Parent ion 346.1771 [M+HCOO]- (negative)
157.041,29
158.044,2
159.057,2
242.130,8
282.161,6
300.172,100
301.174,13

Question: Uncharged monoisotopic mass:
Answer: 301.1790
Question: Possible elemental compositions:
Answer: C17H23N3O2 (-0.4 ppm), C8H25FN7O2P (-0.8 ppm), C14H27ClF3N (+1.6 ppm); 16 CHNOPSFCl formulas within 10 ppm
Question: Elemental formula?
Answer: C17H23N3O2
Question: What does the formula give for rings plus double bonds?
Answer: 8
Question: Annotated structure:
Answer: N(CC(=O)N1CCCCC1C(O)CC)c1ccc(C#N)cc1
Question: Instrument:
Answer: Bruker timsTOF Pro 2
Question: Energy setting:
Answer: 20 eV
Question: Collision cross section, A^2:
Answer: 180.2
